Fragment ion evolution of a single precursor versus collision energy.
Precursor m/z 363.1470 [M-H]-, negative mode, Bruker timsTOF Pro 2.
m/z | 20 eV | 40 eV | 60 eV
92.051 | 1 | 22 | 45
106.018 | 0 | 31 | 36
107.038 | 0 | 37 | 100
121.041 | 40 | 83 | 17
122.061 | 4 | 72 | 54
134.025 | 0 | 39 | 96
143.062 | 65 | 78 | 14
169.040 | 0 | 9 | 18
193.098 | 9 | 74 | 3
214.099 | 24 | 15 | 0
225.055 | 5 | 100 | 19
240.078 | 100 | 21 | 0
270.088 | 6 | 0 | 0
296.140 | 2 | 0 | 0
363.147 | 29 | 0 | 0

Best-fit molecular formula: C20H20N4O3. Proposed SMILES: COc1cccc(NC(=O)CN(C)C(=O)c2cnn(-c3ccccc3)c2)c1.
